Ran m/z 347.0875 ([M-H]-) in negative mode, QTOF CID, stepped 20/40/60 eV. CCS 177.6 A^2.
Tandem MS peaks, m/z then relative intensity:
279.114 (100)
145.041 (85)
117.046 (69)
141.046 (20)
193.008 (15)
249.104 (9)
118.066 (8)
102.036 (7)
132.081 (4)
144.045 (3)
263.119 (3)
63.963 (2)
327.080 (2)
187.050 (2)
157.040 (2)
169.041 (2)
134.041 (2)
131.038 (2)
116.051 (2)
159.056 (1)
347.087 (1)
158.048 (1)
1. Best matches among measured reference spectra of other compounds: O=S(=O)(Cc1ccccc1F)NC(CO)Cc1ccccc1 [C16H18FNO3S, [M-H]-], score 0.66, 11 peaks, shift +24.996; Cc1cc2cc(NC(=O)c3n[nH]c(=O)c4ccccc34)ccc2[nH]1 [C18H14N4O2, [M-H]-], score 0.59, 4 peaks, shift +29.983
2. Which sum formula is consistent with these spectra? C17H17FN2O3S
3. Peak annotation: 193.008 C8H5N2O2S-; 132.081 C9H10N-; 118.066 C8H8N-
4. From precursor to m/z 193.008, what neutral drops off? C9H11FO
5. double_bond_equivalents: 10
6. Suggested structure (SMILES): N#Cc1ccc(F)c(CS(=O)(=O)NC(CO)Cc2ccccc2)c1
7. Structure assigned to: 1-(5-cyano-2-fluorophenyl)-N-[(2R)-1-hydroxy-3-phenylpropan-2-yl]methanesulfonamide
